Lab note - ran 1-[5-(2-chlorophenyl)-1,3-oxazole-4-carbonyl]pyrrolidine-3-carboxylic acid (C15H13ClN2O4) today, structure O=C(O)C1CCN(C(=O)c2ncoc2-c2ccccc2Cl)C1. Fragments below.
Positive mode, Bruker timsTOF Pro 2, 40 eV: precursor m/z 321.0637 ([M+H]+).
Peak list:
tall, > 30 %: 150.0111 [C8H5ClN+], 178.0060 [C9H5ClNO+], 206.0012 [C10H5ClNO2+] | medium, 5–30 %: 123.0004, 138.9955 | short, ≤ 5 %: 143.0371, 196.0166
